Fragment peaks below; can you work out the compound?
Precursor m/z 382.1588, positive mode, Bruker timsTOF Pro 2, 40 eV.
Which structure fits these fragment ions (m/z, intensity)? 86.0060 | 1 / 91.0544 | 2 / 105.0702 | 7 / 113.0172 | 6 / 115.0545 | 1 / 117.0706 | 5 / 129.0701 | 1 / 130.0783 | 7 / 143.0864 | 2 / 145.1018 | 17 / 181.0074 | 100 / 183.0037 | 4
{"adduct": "[M+H]+", "neutral_mass": "381.1511", "fragments": "181.0074 C7H5N2O2S+, 145.1018 C11H13+, 130.0783 C10H10+, 117.0706 C9H9+, 113.0172 C4H5N2S+, 105.0702 C8H9+", "diagnostic_ions": "91.0544 = benzyl/tropylium", "formula": "C21H23N3O2S", "rdbe": "12", "groups": "amide, thioether, benzene ring, pyrimidine", "smiles": "Cc1ccccc1C1CC(N(C(=O)c2cnc3n(c2=O)CCS3)C2CC2)C1"}
